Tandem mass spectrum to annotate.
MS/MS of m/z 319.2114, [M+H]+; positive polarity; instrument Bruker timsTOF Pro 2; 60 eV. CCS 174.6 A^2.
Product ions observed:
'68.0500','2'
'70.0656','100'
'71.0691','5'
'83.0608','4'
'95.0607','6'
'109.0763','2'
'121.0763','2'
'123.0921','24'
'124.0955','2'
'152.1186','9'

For [M+H]+ the neutral molecule weighs 319.2114 - 1.0073 = 318.2041.
Formula: C17H26N4O2, -4.6 ppm, RDBE 7 (one of 14 candidates at 10 ppm).
Fragment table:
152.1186 C8H14N3+, loss of C9H13NO2
123.0921 C7H11N2+, loss of C10H16N2O2
95.0607 C5H7N2+, loss of C12H20N2O2
83.0608 C4H7N2+, loss of C13H20N2O2
70.0656 C4H8N+, loss of C13H19N3O2; pyrrolinium (proline/pyrrolidine immonium)
Conclusion: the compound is C1C(c2nccn2C)CCN1C(=O)C1CCCN1C(=O)CCC, formula C17H26N4O2.
